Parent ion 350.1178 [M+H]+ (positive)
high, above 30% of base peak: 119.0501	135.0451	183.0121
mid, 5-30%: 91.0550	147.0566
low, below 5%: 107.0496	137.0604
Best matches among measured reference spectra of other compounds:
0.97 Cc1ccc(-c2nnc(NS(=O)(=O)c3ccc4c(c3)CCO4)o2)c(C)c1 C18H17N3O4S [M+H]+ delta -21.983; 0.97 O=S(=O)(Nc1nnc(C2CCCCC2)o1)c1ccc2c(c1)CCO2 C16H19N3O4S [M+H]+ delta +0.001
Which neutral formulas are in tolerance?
C8H21ClFN7O3S (+1.7 ppm), C19H18F3NS (-2.0 ppm), C16H19N3O4S (+2.6 ppm), C14H22ClFN3O2P (-4.9 ppm), C9H22ClFN5O4P (+6.7 ppm); 88 CHNOPSFCl formulas within 10 ppm
Determine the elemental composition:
C16H19N3O4S
Annotated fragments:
183.0121 C8H7O3S+, 119.0501 C8H7O+, 91.0550 C7H7+
Class-specific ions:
91.0550 = benzyl/tropylium
SMILES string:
O=S(=O)(Nc1nnc(CC2CCCC2)o1)c1ccc2c(c1)CCO2
Instrument:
Bruker timsTOF Pro 2
Collision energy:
40 eV
Collision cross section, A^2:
186.5
